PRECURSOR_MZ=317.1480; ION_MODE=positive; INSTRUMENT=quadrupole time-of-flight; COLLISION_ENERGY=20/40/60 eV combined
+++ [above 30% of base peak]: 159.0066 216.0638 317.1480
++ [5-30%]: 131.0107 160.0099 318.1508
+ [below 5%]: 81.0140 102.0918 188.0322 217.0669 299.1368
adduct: [M+H]+
formula: C15H19F3N2O2
smiles: O=C(NCCCN1CCC(O)CC1)c1cc(F)c(F)c(F)c1
name: 3,4,5-trifluoro-N-[3-(4-hydroxypiperidin-1-yl)propyl]benzamide
